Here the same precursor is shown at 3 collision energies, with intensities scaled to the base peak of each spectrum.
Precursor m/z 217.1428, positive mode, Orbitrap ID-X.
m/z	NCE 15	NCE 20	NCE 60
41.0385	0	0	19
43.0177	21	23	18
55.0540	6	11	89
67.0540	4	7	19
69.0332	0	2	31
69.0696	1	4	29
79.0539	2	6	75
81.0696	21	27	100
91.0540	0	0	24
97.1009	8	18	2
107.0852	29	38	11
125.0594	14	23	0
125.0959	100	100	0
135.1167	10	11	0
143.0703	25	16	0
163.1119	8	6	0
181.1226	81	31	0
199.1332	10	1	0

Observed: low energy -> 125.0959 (C8H13O+) base peak; high energy -> 81.0696 (C6H9+) base peak.
ADDUCT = [M+H]+
FRAGMENTS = 181.1226 C11H17O2+, 143.0703 C7H11O3+, 135.1167 C10H15+, 125.0959 C8H13O+, 125.0594 C7H9O2+, 107.0852 C8H11+, 97.1009 C7H13+, 91.0540 C7H7+
FORMULA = C11H20O4
SMILES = CCC(O)CC1CCC(C(C)C(=O)O)O1
NAME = Homononactinic acid
